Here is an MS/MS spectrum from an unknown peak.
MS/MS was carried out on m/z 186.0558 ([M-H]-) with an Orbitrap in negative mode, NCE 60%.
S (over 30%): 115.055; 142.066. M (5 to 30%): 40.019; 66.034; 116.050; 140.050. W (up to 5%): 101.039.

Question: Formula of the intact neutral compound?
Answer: C11H9NO2
Question: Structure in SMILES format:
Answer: O=C(O)c1ccc(-c2ccccc2)[nH]1
